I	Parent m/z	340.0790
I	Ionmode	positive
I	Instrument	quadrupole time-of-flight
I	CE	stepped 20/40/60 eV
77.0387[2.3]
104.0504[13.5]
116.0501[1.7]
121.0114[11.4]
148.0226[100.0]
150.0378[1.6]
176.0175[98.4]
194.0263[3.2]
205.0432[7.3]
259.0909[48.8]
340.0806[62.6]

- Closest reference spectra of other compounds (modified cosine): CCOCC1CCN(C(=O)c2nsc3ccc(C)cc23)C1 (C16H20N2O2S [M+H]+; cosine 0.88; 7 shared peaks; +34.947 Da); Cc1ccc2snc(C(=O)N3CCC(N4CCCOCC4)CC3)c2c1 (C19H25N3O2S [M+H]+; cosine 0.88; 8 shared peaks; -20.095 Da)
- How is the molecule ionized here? [M+H]+
- MolecularFormula: C14H17N3O3S2
- Identify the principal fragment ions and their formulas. 259.0909 C14H15N2OS+, 205.0432 C10H9N2OS+, 176.0175 C9H6NOS+, 148.0226 C8H6NS+
- Diagnostic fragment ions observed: 77.0387 = phenyl
- Which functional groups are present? amide; sulfonamide; benzene ring; piperidine
- Identify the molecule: 1-(5-methyl-1,2-benzothiazole-3-carbonyl)piperidine-3-sulfonamide
- Which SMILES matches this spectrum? Cc1ccc2snc(C(=O)N3CCCC(S(N)(=O)=O)C3)c2c1
